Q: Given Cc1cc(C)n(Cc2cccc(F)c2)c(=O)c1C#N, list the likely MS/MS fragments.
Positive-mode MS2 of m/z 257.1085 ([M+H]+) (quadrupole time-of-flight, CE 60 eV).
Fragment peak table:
(83.0291,81)
(89.0388,8) <C7H5+>
(109.0452,100) <C7H6F+>
Collision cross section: 157.0
